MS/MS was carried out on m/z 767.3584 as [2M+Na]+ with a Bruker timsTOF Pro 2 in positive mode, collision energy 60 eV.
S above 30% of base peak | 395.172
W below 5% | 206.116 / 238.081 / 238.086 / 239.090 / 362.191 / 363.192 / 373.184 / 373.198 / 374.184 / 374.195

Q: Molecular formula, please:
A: C24H24N2O2
Q: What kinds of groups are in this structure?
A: amide, benzene ring
Q: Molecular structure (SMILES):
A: Cc1ccccc1CCNC(=O)c1cccc(C(=O)N(C)c2ccccc2)c1
Q: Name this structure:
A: N1-methyl-N3-[2-(2-methylphenyl)ethyl]-N1-phenylbenzene-1,3-dicarboxamide
